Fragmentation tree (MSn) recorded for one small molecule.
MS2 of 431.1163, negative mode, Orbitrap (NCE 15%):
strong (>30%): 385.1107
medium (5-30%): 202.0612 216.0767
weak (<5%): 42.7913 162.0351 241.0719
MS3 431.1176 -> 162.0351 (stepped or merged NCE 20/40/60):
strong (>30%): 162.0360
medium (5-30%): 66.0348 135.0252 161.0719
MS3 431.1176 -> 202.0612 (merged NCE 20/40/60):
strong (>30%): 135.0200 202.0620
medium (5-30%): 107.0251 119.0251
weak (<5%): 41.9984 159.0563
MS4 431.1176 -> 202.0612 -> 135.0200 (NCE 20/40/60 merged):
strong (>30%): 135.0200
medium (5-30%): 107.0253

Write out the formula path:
C20H17F2N4O5- -(C10H9F2NO3)-> C10H8N3O2-
Adduct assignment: [M+HCOO]-
What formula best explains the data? C19H16F2N4O3
Structure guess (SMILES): O=C(Cn1cc(-c2nc(C3CC3)no2)ccc1=O)NCc1ccc(F)cc1F
